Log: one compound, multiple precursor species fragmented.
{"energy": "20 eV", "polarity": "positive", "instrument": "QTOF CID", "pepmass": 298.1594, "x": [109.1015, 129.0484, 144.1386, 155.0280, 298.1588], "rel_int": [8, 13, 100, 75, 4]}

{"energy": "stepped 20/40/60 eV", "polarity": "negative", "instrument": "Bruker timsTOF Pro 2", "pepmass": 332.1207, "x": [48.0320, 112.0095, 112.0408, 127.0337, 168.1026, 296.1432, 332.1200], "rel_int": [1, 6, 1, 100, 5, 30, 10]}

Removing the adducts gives 297.1521 from 298.1594 as [M+H]+; 297.1513 from 332.1207 as [M+Cl]-.
Determine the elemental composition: C14H23N3O2S
Main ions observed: from the [M+Cl]- precursor, 296.1432 C14H22N3O2S-, 168.1026 C9H14NO2-, 127.0337 C5H7N2S-, 112.0095 C4H4N2S-
SMILES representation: Cc1nc(NC(=O)NCC2(CCO)CCCC2)sc1C
